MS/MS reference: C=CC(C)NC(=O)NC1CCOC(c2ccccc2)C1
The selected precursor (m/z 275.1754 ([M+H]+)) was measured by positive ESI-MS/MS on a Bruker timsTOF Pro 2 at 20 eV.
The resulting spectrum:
74.060 ... 21 C3H8NO+, 91.055 ... 3 C7H7+, 115.054 ... 3 C9H7+, 115.087 ... 9 C5H11N2O+, 117.070 ... 100 C9H9+, 128.063 ... 5 C10H8+, 143.086 ... 51 C11H11+, 161.097 ... 6 C11H13O+, 171.114 ... 11 C8H15N2O2+, 275.176 ... 8 C16H23N2O2+
CCS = 164.9
